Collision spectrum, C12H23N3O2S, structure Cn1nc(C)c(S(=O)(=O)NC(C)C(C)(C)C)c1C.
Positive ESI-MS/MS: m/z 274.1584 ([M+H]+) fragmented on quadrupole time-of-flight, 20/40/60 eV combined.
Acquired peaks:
TALL (30-100%): [274.1592 [C12H24N3O2S+]; 190.0653 [C6H12N3O2S+]; 111.0919 [C6H11N2+]; 109.0764 [C6H9N2+]]
MEDIUM (5-30%): [173.0384 [C6H9N2O2S+]; 125.0711; 110.0838 [C6H10N2+]; 95.0605 [C5H7N2+]]
SHORT (0-5%): [192.0622; 82.0650 [C5H8N+]]
CCS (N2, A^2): 164.5
